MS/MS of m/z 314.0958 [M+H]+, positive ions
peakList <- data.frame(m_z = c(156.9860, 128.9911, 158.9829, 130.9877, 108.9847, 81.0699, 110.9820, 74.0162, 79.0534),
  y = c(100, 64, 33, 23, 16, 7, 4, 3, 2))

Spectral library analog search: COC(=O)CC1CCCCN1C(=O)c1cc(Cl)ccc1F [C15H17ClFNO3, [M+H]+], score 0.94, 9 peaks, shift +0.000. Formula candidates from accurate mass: C15H17ClFNO3 (+1.4 ppm), C8H19N5O4S2 (+2.2 ppm), C11H10F3N7O (-4.4 ppm), C13H16ClF4NO (+9.2 ppm); 53 CHNOPSFCl formulas within 10 ppm. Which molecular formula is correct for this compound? C15H17ClFNO3. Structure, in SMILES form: COC(=O)C1(NC(=O)c2c(F)cccc2Cl)CCCCC1. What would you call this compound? methyl 1-(2-chloro-6-fluorobenzamido)cyclohexane-1-carboxylate. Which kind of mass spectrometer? Bruker timsTOF Pro 2. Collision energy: 60 eV. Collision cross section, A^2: 163.8.
